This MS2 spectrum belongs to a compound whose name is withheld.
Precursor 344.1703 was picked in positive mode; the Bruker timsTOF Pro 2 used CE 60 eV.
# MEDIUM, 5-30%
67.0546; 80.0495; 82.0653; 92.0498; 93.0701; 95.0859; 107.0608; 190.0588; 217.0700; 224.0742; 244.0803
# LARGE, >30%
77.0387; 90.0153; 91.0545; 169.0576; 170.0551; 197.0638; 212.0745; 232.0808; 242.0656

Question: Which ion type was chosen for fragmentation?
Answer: [M+H]+
Question: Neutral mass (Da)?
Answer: 343.1620
Question: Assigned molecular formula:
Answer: C15H20F3N5O
Question: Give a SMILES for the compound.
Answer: Cc1c(NCC2(O)CCCCC2)nn2c(C(F)(F)F)nnc2c1C
